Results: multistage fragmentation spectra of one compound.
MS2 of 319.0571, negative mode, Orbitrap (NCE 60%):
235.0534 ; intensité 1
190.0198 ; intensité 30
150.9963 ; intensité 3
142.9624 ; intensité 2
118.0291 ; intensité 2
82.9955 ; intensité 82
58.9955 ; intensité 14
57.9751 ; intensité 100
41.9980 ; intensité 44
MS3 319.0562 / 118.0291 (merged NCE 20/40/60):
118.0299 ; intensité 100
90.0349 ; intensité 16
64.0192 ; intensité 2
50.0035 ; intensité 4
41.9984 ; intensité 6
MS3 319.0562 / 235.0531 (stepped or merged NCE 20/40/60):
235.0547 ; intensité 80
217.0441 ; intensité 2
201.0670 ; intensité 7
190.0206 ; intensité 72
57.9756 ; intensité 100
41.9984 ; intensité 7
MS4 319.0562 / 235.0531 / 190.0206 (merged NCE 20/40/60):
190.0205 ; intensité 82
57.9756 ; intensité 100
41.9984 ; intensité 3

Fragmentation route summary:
C15H15N2O2S2-, minus C4H4S gives C11H11N2O2S-, minus C2H5O gives C9H6N2OS-
{"adduct": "[M-H]-", "formula": "C15H16N2O2S2", "smiles": "O=C(NC(=S)N(CCO)Cc1ccccc1)c1cccs1"}
